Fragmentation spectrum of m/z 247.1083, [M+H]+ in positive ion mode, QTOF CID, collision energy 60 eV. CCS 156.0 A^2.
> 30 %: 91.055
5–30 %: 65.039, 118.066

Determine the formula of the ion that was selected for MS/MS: C13H15N2O3+. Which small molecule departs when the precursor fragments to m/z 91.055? C6H8N2O3. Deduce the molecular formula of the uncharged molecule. C13H14N2O3. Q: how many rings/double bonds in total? 8. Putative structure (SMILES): CCOC(=O)c1nn(-c2ccc(C)cc2)cc1O. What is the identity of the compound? ethyl 4-hydroxy-1-(4-methylphenyl)-1H-pyrazole-3-carboxylate.
